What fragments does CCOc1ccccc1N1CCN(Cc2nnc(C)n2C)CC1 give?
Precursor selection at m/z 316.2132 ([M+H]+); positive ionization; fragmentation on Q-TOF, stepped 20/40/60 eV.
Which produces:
pic 316.2141 intensité 20.2
pic 219.1500 intensité 100.0
pic 204.1263 intensité 41.6
pic 176.1027 intensité 7.4
pic 175.0870 intensité 11.9
pic 134.0605 intensité 14.7
pic 70.0654 intensité 9.4
CCS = 173.8
